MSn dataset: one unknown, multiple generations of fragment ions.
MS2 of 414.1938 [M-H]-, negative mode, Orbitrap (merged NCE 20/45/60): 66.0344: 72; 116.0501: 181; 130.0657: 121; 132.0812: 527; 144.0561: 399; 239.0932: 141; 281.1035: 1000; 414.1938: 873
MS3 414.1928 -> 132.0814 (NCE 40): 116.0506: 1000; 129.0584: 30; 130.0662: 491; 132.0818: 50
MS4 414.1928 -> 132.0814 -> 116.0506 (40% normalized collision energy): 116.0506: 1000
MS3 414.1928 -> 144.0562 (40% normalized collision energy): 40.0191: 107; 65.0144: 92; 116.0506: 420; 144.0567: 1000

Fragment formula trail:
C24H24N5O2- -(C15H14N4O2)-> C9H10N- -(CH4)-> C8H6N-
C24H24N5O2- -(C16H18N2O2)-> C8H6N3-
1. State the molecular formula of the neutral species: C24H25N5O2
2. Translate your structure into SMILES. CC1Cc2ccccc2N1C(=O)C1CCN(C(=O)c2cc(-c3ccncc3)n[nH]2)CC1
3. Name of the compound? 2-METHYL-1-{1-[5-(PYRIDIN-4-YL)-1H-PYRAZOLE-3-CARBONYL]PIPERIDINE-4-CARBONYL}-2,3-DIHYDRO-1H-INDOLE
